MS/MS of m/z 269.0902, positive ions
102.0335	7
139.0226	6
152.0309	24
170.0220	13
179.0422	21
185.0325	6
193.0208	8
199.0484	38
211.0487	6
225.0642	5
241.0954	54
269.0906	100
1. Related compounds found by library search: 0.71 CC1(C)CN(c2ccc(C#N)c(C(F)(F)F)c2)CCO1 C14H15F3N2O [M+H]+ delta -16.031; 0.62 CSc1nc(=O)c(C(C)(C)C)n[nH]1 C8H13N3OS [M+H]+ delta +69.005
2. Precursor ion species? [M+H-NH3]+
3. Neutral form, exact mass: 285.1089
4. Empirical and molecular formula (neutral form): C13H14F3N3O
5. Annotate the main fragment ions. 241.0954 C12H12F3N2+; 225.0642 C11H8F3N2+; 199.0484 C9H6F3N2+; 185.0325 C8H4F3N2+; 170.0220 C8H3F3N+; 152.0309 C8H4F2N+; 139.0226 C7H3F2N+; 102.0335 C7H4N+
6. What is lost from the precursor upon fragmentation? CO (carbon monoxide) to 241.0954
7. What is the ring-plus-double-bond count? 7
8. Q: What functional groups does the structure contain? amide, aniline nitrogen, nitrile, benzene ring, trifluoromethyl
9. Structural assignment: CC(C)(CNc1ccc(C#N)c(C(F)(F)F)c1)C(N)=O
10. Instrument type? Bruker timsTOF Pro 2
11. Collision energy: stepped 20/40/60 eV
12. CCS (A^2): 162.7
